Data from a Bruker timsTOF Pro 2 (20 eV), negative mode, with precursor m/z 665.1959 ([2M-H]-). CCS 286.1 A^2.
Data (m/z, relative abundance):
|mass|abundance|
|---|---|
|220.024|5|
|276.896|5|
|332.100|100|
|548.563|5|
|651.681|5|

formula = C17H16FNO5
smiles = O=C(O)CC1(NC(=O)c2ccc(-c3ccc(F)cc3)o2)CCOC1
